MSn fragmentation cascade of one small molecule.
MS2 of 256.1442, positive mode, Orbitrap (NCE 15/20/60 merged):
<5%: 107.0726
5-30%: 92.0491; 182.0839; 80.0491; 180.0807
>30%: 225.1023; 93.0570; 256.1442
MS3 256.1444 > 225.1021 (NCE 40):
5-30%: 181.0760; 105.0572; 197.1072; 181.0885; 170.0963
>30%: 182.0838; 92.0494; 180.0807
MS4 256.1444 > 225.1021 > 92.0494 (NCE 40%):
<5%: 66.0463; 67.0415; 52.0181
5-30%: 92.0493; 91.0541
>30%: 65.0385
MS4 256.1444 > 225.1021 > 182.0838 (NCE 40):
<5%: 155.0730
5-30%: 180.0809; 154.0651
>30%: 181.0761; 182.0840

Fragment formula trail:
C15H18N3O+ -(CH5N)-> C14H13N2O+ -(C8H7NO)-> C6H6N+
C15H18N3O+ -(CH5N)-> C14H13N2O+ -(C2H3O)-> C12H10N2+
Ionization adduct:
[M+H]+
Which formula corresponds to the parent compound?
C15H17N3O
Predicted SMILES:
c1cc(CNc2cc(C(=O)NC)ccc2C)ccn1
